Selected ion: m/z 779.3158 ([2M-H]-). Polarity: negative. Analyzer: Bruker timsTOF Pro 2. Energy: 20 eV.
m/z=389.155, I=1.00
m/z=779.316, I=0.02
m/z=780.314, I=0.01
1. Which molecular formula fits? C20H26N2O4S
